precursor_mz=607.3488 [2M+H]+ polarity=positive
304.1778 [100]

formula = C15H21N5O2
fragments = 304.1778 C15H22N5O2+
rdbe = 8
instrument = Bruker timsTOF Pro 2
collision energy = 20 eV
ccs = 231.7
